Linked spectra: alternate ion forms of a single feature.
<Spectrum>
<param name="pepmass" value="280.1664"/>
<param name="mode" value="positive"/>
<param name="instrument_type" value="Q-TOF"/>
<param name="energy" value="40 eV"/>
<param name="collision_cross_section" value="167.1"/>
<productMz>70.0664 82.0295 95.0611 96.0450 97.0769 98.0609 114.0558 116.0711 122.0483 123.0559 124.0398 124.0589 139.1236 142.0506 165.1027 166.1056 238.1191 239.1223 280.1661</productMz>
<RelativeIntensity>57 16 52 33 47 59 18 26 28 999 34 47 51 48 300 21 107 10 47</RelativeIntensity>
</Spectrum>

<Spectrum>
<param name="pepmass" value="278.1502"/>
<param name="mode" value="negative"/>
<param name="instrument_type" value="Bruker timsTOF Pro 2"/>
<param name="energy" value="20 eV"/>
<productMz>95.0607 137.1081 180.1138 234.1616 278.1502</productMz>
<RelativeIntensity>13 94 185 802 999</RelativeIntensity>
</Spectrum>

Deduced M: 279.1591 from 280.1664 as [M+H]+, 279.1575 from 278.1502 as [M-H]-.
From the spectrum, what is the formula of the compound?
C14H21N3O3
Top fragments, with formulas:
from the [M-H]- precursor, 234.1616 C13H20N3O-, 180.1138 C9H14N3O-, 137.1081 C8H13N2-
Predicted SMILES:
CCCn1nc(C)c(C(=O)N2CCC(C(=O)O)C2)c1C
